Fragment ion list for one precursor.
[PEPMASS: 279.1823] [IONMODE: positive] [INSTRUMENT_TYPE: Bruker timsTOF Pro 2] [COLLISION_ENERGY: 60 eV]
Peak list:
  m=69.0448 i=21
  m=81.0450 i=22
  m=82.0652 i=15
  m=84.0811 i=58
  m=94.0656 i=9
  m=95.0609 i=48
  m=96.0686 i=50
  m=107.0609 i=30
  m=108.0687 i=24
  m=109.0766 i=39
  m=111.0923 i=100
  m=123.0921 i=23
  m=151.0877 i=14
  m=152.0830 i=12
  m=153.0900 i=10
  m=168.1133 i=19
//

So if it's [M+H]+, the molecule itself is 279.1823 - 1.0073 = 278.1750 Da.
Candidates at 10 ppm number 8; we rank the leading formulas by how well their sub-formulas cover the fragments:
C14H22N4O2 +2.7 ppm, 100%
C9H23ClN8 +5.8 ppm, 56%
C11H23FN4O3 -1.4 ppm, 49%
C14H22N4O2 is favoured by the fragmentation data (+2.7 ppm; RDBE 6).
Annotated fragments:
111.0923 C6H11N2+, loss of C8H12N2O2
109.0766 C6H9N2+, loss of C8H14N2O2
108.0687 C6H8N2+, loss of C8H15N2O2
107.0609 C6H7N2+, loss of C8H16N2O2
96.0686 C5H8N2+, loss of C9H15N2O2
95.0609 C5H7N2+, loss of C9H16N2O2
84.0811 C5H10N+, loss of C9H13N3O2
Possible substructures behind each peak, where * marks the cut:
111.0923 *n1ccnc1C(C)C
109.0766 *n1ccnc1C(C)C
108.0687 *n1ccnc1C(C)C
107.0609 *n1ccnc1C(C)C
The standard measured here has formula C14H22N4O2 and structure CC(C)c1nccn1CC(=O)NC1CCCCNC1=O.
